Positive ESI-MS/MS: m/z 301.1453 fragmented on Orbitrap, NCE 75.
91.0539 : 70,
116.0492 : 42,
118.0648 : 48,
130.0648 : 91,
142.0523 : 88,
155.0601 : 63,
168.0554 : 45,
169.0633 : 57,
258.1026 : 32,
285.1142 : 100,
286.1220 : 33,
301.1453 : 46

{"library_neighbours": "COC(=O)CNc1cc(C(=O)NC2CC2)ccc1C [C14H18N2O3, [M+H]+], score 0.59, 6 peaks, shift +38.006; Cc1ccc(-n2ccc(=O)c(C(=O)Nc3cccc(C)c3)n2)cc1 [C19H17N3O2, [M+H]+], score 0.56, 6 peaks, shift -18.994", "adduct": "[M+H]+", "candidate_formulas": "C16H25FS2 (-0.5 ppm), C12H22F2O6 (-1.4 ppm), C19H16N4 (+1.8 ppm); 17 CHNOPSFCl formulas within 5 ppm", "formula": "C19H16N4", "fragments": "286.1220 C18H14N4+; 285.1142 C18H13N4+; 91.0539 C7H7+", "rdbe": "14", "smiles": "Cc1ccc(-n2c(C)nc3ncnc(-c4ccccc4)c32)cc1"}
